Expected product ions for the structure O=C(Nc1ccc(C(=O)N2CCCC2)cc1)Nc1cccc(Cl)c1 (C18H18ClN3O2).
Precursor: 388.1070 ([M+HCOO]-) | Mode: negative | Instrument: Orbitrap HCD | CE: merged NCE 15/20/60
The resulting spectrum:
large, > 30 % | 189.1025 [C11H13N2O-]	342.1005 [C18H17ClN3O2-]
medium, 5–30 % | 126.0109 [C6H5ClN-]
